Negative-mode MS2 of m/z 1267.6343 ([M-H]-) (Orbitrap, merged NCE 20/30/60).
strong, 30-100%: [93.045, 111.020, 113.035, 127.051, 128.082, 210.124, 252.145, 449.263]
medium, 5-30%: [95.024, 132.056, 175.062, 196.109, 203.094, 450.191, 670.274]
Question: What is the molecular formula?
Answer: C59H84N18O14
Question: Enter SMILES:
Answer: CC(C)CC(NC(=O)C(COC(C)(C)C)NC(=O)C(Cc1ccc(O)cc1)NC(=O)C(CO)NC(=O)C(Cc1c[nH]c2ccccc12)NC(=O)C(Cc1cnc[nH]1)NC(=O)C1CCC(=O)N1)C(=O)NC(CCCN=C(N)N)C(=O)N1CCCC1C(=O)NNC(N)=O
Question: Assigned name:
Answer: goserelin
